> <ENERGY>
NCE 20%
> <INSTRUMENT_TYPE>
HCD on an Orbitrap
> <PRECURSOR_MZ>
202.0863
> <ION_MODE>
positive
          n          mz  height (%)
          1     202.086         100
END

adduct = [M+H]+
neutral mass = 201.0790
formula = C12H11NO2
